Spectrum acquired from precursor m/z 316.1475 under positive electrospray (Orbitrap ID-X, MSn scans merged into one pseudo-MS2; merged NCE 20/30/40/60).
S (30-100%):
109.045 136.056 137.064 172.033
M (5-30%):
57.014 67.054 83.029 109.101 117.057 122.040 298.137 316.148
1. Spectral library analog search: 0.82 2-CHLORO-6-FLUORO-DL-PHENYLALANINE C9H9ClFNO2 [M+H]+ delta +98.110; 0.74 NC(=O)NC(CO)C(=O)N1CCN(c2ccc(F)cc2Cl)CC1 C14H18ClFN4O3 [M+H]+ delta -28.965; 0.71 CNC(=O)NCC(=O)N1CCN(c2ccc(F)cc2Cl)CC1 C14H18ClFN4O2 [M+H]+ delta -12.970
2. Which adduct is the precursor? [M+H]+
3. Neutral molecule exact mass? 315.1401
4. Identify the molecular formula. C16H23ClFNO2
5. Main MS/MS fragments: 298.137 C16H22ClFNO+, 172.033 C8H8ClFN+, 137.064 C8H8FN+, 136.056 C8H7FN+, 109.045 C7H6F+
6. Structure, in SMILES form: OCC(NCC(O)c1ccc(F)cc1Cl)C1CCCCC1
